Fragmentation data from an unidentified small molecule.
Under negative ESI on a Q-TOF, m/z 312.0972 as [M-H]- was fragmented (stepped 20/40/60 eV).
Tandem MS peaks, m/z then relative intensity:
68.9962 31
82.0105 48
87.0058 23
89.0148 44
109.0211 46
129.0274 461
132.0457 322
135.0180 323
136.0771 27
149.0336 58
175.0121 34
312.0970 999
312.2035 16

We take [M-H]-, so the intact neutral weighs 312.0972 + 1.0073 = 313.1045 Da.
Within 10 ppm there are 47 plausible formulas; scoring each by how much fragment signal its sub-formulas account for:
C7H14F3N9S -0.1 ppm, 100%
C9H12FN9O3 -0.8 ppm, 100%
C14H14F3N3O2 +2.1 ppm, 100%
C7H11F4N9O +7.1 ppm, 100%
C9H15N9O2S -7.9 ppm, 100%
No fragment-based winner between C14H14F3N3O2 and C7H14F3N9S; C14H14F3N3O2 is assigned (+2.1 ppm, RDBE 8).
Breaking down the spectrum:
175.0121 C6H2F3N2O-, loss of C8H11NO
149.0336 C5H4F3N2-, loss of C9H9NO2
135.0180 C4H2F3N2-, loss of C10H11NO2
132.0457 C8H6NO-, loss of C6H7F3N2O
129.0274 C5H3F2N2-, loss of C9H10FNO2
109.0211 C5H2FN2-, loss of C9H11F2NO2
89.0148 C5HN2-, loss of C9H12F3NO2
68.9962 CF3-, loss of C13H13N3O2
Rough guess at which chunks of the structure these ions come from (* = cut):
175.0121 *C(=O)Cn1ccc(C(F)(F)F)n1
149.0336 *Cn1ccc(C(F)(F)F)n1
135.0180 *n1ccc(C(F)(F)F)n1
68.9962 *C(F)(F)F
Final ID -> O=C(Cn1ccc(C(F)(F)F)n1)Nc1ccc(CCO)cc1 | C14H14F3N3O2
